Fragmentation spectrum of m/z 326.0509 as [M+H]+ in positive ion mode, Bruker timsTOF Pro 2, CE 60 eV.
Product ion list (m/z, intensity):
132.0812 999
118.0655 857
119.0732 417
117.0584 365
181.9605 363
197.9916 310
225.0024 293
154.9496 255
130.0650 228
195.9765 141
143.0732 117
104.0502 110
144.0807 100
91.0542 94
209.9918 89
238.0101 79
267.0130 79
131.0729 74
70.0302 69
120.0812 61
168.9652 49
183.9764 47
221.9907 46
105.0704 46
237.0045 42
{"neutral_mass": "325.0426", "formula": "C13H16BrN3O2", "fragments": "225.0024 C9H10BrN2+; 197.9916 C8H9BrN+; 181.9605 C7H5BrN+; 154.9496 C6H4Br+; 132.0812 C9H10N+; 119.0732 C8H9N+; 118.0655 C8H8N+; 117.0584 C8H7N+", "smiles": "C(C(N)=O)C(=O)N1CCN(c2cccc(Br)c2)CC1", "name": "3-[4-(3-bromophenyl)piperazin-1-yl]-3-oxopropanamide"}
